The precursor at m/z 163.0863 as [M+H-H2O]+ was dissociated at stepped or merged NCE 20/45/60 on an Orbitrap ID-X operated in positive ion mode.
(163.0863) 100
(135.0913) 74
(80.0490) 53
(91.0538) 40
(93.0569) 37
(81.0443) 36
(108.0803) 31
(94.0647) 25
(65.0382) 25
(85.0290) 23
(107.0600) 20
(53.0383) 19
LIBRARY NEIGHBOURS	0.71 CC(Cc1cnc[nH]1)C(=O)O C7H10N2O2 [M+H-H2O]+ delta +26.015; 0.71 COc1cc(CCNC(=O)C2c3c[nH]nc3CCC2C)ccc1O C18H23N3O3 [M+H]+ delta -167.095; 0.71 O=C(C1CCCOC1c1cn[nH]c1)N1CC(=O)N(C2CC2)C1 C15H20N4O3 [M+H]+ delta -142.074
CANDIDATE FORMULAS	C9H12N2O2 (-1.6 ppm), C4H13ClN6 (+3.1 ppm)
FORMULA	C9H12N2O2
FRAGMENTS	135.0913 C8H11N2+; 107.0600 C6H7N2+; 93.0569 C6H7N+; 81.0443 C4H5N2+; 53.0383 C4H5+
SMILES	O=C(O)c1n[nH]c2c1CCCCC2
